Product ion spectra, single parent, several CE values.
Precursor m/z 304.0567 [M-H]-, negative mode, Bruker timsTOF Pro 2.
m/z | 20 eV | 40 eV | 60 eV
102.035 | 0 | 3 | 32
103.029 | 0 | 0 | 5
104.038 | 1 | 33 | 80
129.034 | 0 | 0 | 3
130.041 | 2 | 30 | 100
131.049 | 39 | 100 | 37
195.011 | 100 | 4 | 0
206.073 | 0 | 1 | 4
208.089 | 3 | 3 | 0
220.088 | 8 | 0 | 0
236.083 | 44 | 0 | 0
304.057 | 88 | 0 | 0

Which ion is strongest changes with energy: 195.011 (C7H5N3O2S-) at the low end, 130.041 (C7H4N3-) at the high end.
1. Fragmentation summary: 195.011 C7H5N3O2S-; 130.041 C7H4N3-; 102.035 C7H4N-
2. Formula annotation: C14H12FN3O2S
3. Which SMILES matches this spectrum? O=S(=O)(Cc1ccccc1F)Nc1ccc2[nH]ncc2c1
